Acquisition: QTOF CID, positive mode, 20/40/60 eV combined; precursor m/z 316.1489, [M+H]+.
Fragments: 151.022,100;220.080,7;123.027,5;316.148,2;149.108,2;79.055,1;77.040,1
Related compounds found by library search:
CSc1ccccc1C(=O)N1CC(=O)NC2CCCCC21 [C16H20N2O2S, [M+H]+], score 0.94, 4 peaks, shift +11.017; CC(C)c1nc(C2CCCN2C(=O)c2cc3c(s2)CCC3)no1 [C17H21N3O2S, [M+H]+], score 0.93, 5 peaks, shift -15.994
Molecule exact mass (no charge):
315.1405
Formulas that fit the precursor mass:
C14H22FN3O2S (-0.2 ppm), C12H16F3N7 (-1.0 ppm), C17H21N3OS (+3.5 ppm); 34 CHNOPSFCl formulas within 10 ppm
Write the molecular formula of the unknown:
C17H21N3OS
Major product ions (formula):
220.080 C12H14NOS+; 151.022 C8H7OS+; 123.027 C7H7S+
Detected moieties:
amide; thioether; benzene ring; pyrrolidine; pyrazole
What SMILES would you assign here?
C1CCN(C(=O)c2ccccc2SC)C1c1c(C)n[nH]c1C
